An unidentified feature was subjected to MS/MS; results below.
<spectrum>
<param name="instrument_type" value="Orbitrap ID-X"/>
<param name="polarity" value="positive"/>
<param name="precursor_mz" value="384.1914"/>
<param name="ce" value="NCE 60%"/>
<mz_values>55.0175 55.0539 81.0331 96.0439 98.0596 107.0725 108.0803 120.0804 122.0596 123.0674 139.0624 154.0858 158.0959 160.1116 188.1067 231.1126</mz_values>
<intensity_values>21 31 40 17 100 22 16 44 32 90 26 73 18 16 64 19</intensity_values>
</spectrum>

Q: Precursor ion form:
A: [M+H]+
Q: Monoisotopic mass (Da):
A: 383.1845
Q: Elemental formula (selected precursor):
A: C21H26N3O4+
Q: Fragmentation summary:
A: 188.1067 C12H14NO+, 154.0858 C8H12NO2+, 123.0674 C7H9NO+, 120.0804 C8H10N+, 98.0596 C5H8NO+
Q: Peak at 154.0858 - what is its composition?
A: C8H12NO2+
Q: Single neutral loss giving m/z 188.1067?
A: C9H12N2O3
Q: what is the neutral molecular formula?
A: C21H25N3O4
Q: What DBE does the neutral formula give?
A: 11
Q: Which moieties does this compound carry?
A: lactam, methoxy, urea, benzene ring
Q: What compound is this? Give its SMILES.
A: O(C)c1cc(NC(=O)NCC2CC(=O)N(c3ccc(C)cc3)C2)ccc1OC
